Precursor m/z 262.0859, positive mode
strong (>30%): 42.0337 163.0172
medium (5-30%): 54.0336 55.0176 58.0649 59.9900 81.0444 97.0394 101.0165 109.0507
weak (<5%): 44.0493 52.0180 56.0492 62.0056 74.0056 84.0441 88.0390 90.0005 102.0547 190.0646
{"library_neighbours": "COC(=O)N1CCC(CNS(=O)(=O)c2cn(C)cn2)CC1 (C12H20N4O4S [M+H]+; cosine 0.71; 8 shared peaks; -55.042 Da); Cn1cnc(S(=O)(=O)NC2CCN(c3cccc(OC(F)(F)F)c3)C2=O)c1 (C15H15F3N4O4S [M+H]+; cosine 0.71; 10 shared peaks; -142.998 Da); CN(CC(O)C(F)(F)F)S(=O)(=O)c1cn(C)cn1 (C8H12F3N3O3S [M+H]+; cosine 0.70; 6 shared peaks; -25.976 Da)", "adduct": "[M+H]+", "candidate_formulas": "C9H15N3O4S (+1.1 ppm), C12H12ClN5 (+1.9 ppm), C6H16FN3O5S (-3.2 ppm), C10H8FN7O (+4.5 ppm); 15 CHNOPSFCl formulas within 5 ppm", "formula": "C9H15N3O4S", "fragments": "190.0646 C6H12N3O2S+; 101.0165 C3H5N2S+; 81.0444 C4H5N2+; 59.9900 CH2NS+; 58.0649 C3H8N+; 55.0176 C3H3O+; 54.0336 C3H4N+; 42.0337 C2H4N+", "smiles": "CCN(CCC(=O)O)S(=O)(=O)c1cn(C)cn1", "instrument": "Orbitrap ID-X", "collision_energy": "NCE 60%"}
